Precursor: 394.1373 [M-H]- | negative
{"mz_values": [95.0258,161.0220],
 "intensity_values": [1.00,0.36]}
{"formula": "C19H20F3N3O3", "fragments": "161.0220 C7H4F3O-", "smiles": "O=C(COc1cccc(C(F)(F)F)c1)NC1CCC(Oc2cnccn2)CC1", "name": "N-[4-(pyrazin-2-yloxy)cyclohexyl]-2-[3-(trifluoromethyl)phenoxy]acetamide", "instrument": "Bruker timsTOF Pro 2", "collision_energy": "20/40/60 eV combined", "ccs": "198.3"}
